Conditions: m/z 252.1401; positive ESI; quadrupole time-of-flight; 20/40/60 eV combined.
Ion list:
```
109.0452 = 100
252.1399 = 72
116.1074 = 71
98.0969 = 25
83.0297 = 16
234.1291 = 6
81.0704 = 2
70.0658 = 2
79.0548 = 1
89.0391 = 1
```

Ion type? [M+H]+. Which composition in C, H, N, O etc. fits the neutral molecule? C14H18FNO2. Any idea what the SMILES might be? O=C(Cc1cccc(F)c1)N1CCCC(CO)C1.
